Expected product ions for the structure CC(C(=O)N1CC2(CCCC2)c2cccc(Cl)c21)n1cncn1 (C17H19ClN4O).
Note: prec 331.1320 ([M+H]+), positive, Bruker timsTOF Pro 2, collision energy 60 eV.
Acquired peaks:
dominant [> 30 %]: 234.1053, 198.1283, 192.0579, 190.0425, 184.1123, 178.0420, 177.0343, 171.1043, 170.0969, 164.0266, 157.0886, 156.0814, 143.0734, 140.0266, 131.0732, 130.0657. intermediate [5–30 %]: 204.0579, 199.1354, 191.0501, 166.0421.
CCS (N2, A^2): 179.0
